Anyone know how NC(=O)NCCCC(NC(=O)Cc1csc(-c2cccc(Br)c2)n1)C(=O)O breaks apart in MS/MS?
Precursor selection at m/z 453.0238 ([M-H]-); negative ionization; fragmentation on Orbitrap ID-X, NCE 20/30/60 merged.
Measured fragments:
131.0815 100
174.0871 38
410.0157 13
78.9181 4
453.0215 3
157.0606 2
